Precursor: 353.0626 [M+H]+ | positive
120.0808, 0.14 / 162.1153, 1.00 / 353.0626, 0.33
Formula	C15H16N2O4S2
Smiles	O=C(O)c1cc(S(=O)(=O)N2CCN(c3ccccc3)CC2)cs1
Instrument	Orbitrap ID-X
Collision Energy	NCE 20%
